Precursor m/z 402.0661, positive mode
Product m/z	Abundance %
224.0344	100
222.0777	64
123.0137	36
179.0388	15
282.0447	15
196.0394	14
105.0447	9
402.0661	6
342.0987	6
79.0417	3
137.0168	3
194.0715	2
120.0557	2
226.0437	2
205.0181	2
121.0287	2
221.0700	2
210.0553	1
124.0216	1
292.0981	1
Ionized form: [M+H]+. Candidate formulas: C13H16F4N3O3PS (+0.5 ppm), C20H11N5O3S (+1.4 ppm), C11H17ClF5N3O3S (-2.8 ppm), C15H18Cl2N5O2P (+3.3 ppm); 107 CHNOPSFCl formulas within 5 ppm. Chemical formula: C20H11N5O3S. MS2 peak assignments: 342.0987 C19H12N5O2+; 224.0344 C13H6NO3+; 196.0394 C12H6NO2+; 179.0388 C7H7N4S+; 105.0447 C6H5N2+. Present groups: thioether; benzene ring; pyridine. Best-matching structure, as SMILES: N=C1C(=Cc2coc3ccccc3c2=O)C(=O)N=C2SC(c3ccncc3)=NN12. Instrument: Orbitrap ID-X. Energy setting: 45% (normalized).
